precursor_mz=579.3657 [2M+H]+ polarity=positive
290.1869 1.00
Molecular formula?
C16H23N3O2
MS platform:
Bruker timsTOF Pro 2
Energy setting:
20 eV
Collision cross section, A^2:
230.2
